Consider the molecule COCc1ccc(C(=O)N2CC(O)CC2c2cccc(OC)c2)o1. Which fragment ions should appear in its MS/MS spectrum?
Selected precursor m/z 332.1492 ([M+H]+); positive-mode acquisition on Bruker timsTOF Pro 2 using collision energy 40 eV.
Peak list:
idx	m/z	интенсивность	отнесение
1	81.034	4	C5H5O+
2	83.050	3	C5H7O+
3	111.045	48	C6H7O2+
4	116.061	3	C9H8+
5	124.040	4	C6H6NO2+
6	127.055	6	C10H7+
7	129.070	3	C10H9+
8	139.039	100	C7H7O3+
9	144.058	42	C10H8O+
10	159.081	22	C11H11O+
11	161.060	2	C10H9O2+
12	187.076	4	C12H11O2+
